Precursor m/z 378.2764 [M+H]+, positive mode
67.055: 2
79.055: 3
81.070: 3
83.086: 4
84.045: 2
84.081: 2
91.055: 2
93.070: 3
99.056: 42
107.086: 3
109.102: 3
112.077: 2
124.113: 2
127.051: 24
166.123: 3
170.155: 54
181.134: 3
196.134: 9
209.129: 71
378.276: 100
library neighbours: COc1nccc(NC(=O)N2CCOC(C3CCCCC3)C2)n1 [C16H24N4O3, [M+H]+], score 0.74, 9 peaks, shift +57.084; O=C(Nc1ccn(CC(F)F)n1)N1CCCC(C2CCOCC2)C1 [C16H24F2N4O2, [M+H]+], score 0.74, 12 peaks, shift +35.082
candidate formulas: C21H35N3O3 (+3.4 ppm), C18H39N3O3S (-5.5 ppm), C26H35NO (-7.3 ppm); 17 CHNOPSFCl formulas within 10 ppm
formula: C21H35N3O3
precursor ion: C21H36N3O3+
groups: lactam, urea, piperidine
smiles: C1CCCCC1N1CCC(NC(=O)N2CCC(C3CCOCC3)CC2)C1=O
instrument: Bruker timsTOF Pro 2
collision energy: stepped 20/40/60 eV
ccs: 206.3
